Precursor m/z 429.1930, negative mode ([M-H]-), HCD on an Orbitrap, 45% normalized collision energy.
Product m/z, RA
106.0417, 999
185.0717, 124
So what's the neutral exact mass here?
430.2005
Give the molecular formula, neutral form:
C25H26N4O3
Precursor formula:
C25H25N4O3-
Assign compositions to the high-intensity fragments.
185.0717 C11H9N2O-
List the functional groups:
amide; methoxy; benzene ring; pyrazole
Proposed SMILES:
COc1ccc(CC(=O)Nc2ccc(-c3nc(Cn4nc(C)cc4C)c(C)o3)cc2)cc1
